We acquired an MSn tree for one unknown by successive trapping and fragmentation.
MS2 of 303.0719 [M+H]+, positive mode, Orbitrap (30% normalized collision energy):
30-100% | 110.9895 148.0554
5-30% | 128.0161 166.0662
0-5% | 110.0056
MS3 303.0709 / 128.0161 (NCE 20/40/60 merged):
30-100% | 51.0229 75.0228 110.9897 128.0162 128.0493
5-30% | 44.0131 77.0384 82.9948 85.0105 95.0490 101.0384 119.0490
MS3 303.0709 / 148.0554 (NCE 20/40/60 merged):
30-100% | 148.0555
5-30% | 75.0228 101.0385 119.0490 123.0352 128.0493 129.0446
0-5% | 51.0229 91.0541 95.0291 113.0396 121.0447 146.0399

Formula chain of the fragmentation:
C14H12FN4OS+, minus C9H6FN3 gives C5H6NOS+
{"formula": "C14H11FN4OS", "smiles": "O=C(NCc1cn(-c2ccc(F)cc2)nn1)c1cccs1"}
